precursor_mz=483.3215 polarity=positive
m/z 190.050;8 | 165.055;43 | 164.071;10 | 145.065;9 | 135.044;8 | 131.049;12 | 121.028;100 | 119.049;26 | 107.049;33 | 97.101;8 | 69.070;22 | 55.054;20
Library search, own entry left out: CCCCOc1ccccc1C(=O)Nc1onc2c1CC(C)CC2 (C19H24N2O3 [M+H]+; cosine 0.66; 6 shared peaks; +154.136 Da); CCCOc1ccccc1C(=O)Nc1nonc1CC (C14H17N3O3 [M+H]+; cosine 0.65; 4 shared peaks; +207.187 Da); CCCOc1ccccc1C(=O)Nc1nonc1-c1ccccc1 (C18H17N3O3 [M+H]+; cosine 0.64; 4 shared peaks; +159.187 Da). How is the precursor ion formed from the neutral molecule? [M]+. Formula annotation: C29H43N2O4+. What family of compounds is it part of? Anilides. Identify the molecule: Otilonium. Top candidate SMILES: CCCCCCCCOc1ccccc1C(=O)Nc1ccc(C(=O)OCC[N+](C)(CC)CC)cc1. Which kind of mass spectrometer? Orbitrap ID-X. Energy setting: 60% (normalized).
